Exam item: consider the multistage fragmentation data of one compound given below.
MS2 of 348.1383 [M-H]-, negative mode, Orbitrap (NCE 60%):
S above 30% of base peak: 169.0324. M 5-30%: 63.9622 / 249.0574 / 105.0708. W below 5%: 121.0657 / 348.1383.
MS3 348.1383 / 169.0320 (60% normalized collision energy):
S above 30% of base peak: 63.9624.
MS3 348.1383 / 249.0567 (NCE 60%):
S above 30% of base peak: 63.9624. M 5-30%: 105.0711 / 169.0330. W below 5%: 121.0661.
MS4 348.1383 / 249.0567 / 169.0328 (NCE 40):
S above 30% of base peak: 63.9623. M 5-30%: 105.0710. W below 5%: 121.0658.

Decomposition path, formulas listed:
C17H22N3O3S-, minus C9H13N3O gives C8H9O2S-
{"formula": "C17H23N3O3S", "smiles": "Cc1ccc(C)c(S(=O)(=O)Nc2cnn(CC3CCOCC3)c2)c1"}
